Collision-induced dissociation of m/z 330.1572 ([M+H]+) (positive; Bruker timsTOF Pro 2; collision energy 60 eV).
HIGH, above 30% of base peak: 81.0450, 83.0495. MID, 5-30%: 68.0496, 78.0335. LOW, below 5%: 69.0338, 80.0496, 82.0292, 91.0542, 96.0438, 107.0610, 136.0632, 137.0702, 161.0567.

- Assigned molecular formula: C16H19N5O3
- SMILES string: CCc1onc(C)c1-c1nnc(C2OCCC2Cn2cccn2)o1
